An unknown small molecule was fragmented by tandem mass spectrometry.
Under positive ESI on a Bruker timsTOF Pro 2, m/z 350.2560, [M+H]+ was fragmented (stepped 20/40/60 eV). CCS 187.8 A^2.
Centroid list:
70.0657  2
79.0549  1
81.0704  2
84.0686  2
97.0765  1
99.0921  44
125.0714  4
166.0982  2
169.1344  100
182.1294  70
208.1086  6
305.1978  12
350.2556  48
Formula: C18H31N5O2
Putative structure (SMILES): C1CCCC1(CNC(=O)N1CCN(Cc2cc(C)on2)CC1)N(C)C
